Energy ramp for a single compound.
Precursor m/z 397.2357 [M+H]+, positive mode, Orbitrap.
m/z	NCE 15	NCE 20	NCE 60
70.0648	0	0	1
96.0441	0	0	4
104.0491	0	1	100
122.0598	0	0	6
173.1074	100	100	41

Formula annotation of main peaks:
173.1074 C11H13N2+
What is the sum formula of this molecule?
C21H28N6O2
Proposed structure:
CC(C)c1nc(CNC2CCN(c3cc(=O)n(C)c(=O)n3C)C2)c2ccccn12
